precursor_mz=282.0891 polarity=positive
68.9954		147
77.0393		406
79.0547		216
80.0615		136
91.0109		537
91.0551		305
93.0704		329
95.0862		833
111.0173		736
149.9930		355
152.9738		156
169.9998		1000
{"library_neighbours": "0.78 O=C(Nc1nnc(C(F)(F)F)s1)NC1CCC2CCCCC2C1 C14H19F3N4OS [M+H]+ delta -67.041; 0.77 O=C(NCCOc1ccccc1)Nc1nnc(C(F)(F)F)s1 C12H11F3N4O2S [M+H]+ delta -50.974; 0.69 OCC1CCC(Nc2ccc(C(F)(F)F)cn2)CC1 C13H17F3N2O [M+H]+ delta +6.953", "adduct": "[M+H]+", "formula": "C10H14F3N3OS", "fragments": "169.9998 C3H3F3N3S+, 149.9930 C3H2F2N3S+, 95.0862 C7H11+, 93.0704 C7H9+, 79.0547 C6H7+", "groups": "alcohol, trifluoromethyl", "smiles": "C1(C)(CO)CCCC1Nc1nnc(C(F)(F)F)s1", "instrument": "Bruker timsTOF Pro 2", "collision_energy": "60 eV", "ccs": "156.5"}
